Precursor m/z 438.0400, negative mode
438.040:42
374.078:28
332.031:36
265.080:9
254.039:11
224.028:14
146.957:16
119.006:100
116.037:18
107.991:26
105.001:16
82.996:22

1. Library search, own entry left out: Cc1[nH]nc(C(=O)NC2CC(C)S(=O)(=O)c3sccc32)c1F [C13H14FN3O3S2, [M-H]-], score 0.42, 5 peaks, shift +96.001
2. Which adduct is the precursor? [M-H]-
3. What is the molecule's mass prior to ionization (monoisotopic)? 439.0472
4. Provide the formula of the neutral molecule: C18H15F2N3O4S2
5. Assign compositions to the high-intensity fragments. 374.078 C18H14F2N3O2S-, 332.031 C15H8F2N3O2S-, 119.006 C3HF2N2O-
6. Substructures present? amide, sulfone, benzene ring, thiophene
7. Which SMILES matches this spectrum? CC1CC(NC(=O)c2ccc(-c3noc(C(F)F)n3)cc2)c2ccsc2S1(=O)=O
8. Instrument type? Orbitrap ID-X
9. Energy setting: merged NCE 20/30/60
